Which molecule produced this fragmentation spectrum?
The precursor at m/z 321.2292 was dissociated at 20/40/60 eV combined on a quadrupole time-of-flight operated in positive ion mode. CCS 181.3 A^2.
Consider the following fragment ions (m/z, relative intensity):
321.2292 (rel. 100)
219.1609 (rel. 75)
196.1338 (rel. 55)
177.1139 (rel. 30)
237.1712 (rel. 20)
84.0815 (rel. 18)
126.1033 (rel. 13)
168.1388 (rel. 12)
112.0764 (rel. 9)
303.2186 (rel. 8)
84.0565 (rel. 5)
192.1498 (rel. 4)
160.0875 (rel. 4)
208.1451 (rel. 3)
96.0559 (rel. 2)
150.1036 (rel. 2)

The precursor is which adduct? [M+H]+
Which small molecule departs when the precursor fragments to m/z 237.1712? C5H8O
Informative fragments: 84.0815 = tetrahydropyridinium (piperidine type)
Deduce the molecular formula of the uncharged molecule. C17H28N4O2
SMILES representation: CC(C)n1cc(NC(=O)C2CCCN(C(=O)C(C)(C)C)C2)cn1
What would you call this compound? 1-(2,2-dimethylpropanoyl)-N-[1-(propan-2-yl)-1H-pyrazol-4-yl]piperidine-3-carboxamide
